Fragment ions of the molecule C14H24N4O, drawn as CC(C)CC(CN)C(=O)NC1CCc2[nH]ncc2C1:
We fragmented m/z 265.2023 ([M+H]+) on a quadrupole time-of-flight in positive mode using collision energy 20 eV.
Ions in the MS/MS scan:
81.071|24 <C6H9+>
99.081|53 <C6H11O+>
121.077|700 <C7H9N2+>
138.103|1000 <C7H12N3+>
236.177|32 <C13H22N3O+>
248.176|119 <C14H22N3O+>
265.202|667 <C14H25N4O+>
Collision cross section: 168.4
